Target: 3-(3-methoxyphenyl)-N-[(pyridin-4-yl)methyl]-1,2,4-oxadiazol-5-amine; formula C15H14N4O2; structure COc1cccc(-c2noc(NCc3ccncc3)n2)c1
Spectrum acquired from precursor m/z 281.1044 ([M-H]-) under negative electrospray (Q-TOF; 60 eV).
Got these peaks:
ProductMz  Int.  assignment
78.035  21  C5H4N-
92.050  100  C6H6N-
103.029  7
104.038  46
118.029  9
132.059  5
Collision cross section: 183.3
